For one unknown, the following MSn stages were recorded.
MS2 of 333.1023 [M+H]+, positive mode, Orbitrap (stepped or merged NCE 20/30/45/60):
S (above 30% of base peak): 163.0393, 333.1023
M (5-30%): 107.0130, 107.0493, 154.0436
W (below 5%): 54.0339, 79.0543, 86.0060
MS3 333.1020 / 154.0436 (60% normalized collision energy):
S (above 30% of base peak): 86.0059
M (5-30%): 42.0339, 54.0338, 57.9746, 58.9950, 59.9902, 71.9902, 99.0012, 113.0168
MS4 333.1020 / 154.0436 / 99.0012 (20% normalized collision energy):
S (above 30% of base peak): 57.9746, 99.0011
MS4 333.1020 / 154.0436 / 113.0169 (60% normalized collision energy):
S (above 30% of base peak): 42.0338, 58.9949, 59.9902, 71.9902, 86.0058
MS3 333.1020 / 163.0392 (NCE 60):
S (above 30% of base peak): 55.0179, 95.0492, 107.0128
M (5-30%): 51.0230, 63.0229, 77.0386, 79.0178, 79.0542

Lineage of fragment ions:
C15H17N4O3S+, minus C9H9NO3 gives C6H8N3S+, minus C3H5N gives C3H3N2S+
C15H17N4O3S+, minus C9H9NO3 gives C6H8N3S+, minus C2H3N gives C4H5N2S+
C15H17N4O3S+, minus C6H10N4S gives C9H7O3+
Which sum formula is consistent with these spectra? C15H16N4O3S
Structure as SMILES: c12c(cccc1C(=O)NC1CN(c3nnc(C)s3)C1)OCCO2
